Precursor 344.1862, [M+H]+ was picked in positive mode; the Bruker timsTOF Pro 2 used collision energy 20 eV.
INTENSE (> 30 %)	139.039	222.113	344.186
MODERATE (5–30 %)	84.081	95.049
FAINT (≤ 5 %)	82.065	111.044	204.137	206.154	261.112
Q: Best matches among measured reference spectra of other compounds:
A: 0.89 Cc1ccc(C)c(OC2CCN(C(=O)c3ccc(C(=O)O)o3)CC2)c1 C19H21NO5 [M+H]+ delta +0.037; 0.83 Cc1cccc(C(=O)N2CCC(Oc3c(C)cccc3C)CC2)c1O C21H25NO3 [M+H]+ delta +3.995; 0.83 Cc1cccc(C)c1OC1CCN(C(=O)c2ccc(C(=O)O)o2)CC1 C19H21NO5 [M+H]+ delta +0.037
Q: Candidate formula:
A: C20H25NO4
Q: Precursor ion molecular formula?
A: C20H26NO4+
Q: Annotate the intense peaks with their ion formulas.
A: 222.113 C12H16NO3+; 139.039 C7H7O3+; 84.081 C5H10N+
Q: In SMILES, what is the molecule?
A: Cc1ccc(C)c(OC2CCN(Cc3cc(C)c(C(=O)O)o3)CC2)c1
Q: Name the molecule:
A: 5-{[4-(2,5-dimethylphenoxy)piperidin-1-yl]methyl}-3-methylfuran-2-carboxylic acid
